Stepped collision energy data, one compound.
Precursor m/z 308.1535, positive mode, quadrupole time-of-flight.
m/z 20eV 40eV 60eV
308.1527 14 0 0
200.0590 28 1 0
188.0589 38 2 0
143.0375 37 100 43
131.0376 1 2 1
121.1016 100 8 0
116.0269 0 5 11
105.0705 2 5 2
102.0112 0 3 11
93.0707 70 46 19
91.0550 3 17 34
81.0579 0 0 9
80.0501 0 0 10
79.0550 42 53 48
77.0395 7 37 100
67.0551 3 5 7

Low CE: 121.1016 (C9H13+) most intense. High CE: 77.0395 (C6H5+) most intense.
Fragmented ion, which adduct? [M+H]+. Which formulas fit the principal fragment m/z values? 200.0590 C8H11ClN3O+; 188.0589 C7H11ClN3O+; 143.0375 C6H8ClN2+; 121.1016 C9H13+; 93.0707 C7H9+; 91.0550 C7H7+; 80.0501 C5H6N+; 79.0550 C6H7+. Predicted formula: C16H22ClN3O. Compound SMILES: C1CC1C1N(C(=O)Cn2nc(C)c(Cl)c2C)CC12CCC2. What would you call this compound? 2-(4-chloro-3,5-dimethyl-1H-pyrazol-1-yl)-1-{1-cyclopropyl-2-azaspiro[3.3]heptan-2-yl}ethan-1-one.
